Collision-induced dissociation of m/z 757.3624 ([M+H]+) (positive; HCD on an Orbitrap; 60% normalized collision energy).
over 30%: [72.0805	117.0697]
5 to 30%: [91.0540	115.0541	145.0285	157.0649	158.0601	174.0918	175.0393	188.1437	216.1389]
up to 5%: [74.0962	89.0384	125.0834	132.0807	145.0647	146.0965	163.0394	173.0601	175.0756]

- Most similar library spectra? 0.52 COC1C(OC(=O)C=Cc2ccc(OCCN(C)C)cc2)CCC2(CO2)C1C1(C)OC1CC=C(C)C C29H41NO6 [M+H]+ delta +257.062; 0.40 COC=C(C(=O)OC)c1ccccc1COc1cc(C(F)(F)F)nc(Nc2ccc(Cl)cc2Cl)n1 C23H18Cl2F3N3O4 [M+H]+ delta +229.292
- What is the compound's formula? C42H52N4O7S
- Exercise: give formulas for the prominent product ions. 188.1437 C13H18N+; 175.0393 C10H7O3+; 117.0697 C9H9+; 115.0541 C9H7+; 72.0805 C4H10N+
- Compound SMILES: COc1ccc2cc(S(=O)(=O)NC(CC(=O)NC(Cc3ccc(CN4C(C)CCCC4C)cc3)C(=O)N(C)C(C)C)c3ccc4c(c3)OCO4)ccc2c1
